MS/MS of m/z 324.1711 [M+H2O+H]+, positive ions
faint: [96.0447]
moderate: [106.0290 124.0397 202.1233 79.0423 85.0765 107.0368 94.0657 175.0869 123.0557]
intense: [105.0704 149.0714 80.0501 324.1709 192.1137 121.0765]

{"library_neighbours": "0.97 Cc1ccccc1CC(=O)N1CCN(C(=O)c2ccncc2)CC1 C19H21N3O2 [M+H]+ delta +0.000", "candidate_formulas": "C16H20FN3O2 (-2.3 ppm), C9H17F2N9O (+2.8 ppm), C8H22ClF2N7O (-3.2 ppm), C13H21F2N3O3 (-6.0 ppm); 23 CHNOPSFCl formulas within 10 ppm", "formula": "C16H20FN3O2", "fragments": "192.1137 C10H14N3O+; 175.0869 C10H11N2O+; 149.0714 C8H9N2O+; 124.0397 C6H6NO2+; 107.0368 C6H5NO+; 106.0290 C6H4NO+; 105.0704 C8H9+; 85.0765 C4H9N2+", "smiles": "NC(=O)C1CC(F)CN1CC(=O)N1CCc2ccccc2C1", "instrument": "Bruker timsTOF Pro 2", "collision_energy": "40 eV", "ccs": "176.7"}
